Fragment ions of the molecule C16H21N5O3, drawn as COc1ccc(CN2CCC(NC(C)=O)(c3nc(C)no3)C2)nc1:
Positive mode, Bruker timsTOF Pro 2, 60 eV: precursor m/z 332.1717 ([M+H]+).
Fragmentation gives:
Short: m/z 92.050 [C6H6N+],81.034 [C5H5O+]
Medium: m/z 78.035 [C5H4N+],106.030 [C6H4NO+],80.027,94.066 [C6H8N+]
Tall: m/z 122.061 [C7H8NO+]
Ion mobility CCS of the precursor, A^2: 179.6
